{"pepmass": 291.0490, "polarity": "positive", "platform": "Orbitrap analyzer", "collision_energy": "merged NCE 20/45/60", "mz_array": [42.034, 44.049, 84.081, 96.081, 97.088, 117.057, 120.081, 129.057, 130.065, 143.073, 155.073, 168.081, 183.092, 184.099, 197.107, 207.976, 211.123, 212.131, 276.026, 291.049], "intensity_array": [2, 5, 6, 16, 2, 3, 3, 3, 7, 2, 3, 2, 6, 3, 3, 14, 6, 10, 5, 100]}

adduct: [M+H-H2O]+
neutral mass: 308.0524
precursor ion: C14H16BrN2+
fragments: 212.131 C14H16N2+, 207.976 C9H7BrN+, 96.081 C6H10N+
neutral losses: Br (a bromine radical) to 212.131
diagnostic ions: 130.065 = indolylmethyl (quinolinium)
formula: C14H17BrN2O
rdbe: 7
groups: alcohol; tertiary amine; benzene ring; indole; pyrrolidine; aryl bromide
smiles: c1[nH]c2ccc(Br)cc2c1C(O)C1CCCN1C
name: (S)-(5-bromo-1H-indol-3-yl)((R)-1-methylpyrrolidin-2-yl)methanol
